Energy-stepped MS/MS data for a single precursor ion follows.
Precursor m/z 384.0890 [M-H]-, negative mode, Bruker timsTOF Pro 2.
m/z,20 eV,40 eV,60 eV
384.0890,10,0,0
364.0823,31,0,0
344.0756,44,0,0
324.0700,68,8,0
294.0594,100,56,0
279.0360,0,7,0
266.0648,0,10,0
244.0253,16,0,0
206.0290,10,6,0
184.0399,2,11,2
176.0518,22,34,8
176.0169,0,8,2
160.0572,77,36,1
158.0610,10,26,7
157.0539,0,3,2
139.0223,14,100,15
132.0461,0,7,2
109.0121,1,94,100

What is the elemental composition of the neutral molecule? C18H18F3NO3S
Propose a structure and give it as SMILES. Cc1ccc(CNC(=O)c2cc3c(s2)CCOC3)c(OCC(F)(F)F)c1
Best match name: N-{[4-methyl-2-(2,2,2-trifluoroethoxy)phenyl]methyl}-4H,6H,7H-thieno[3,2-c]pyran-2-carboxamide
